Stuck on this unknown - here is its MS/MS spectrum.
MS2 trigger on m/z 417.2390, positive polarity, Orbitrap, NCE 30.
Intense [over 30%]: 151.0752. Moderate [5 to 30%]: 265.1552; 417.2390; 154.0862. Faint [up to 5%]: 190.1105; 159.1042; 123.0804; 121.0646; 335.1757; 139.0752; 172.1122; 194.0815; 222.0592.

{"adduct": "[M+H]+", "formula": "C23H32N2O5", "smiles": "COc1ccc(OC)c(COCC(O)CN2CCN(c3ccccc3OC)CC2)c1"}
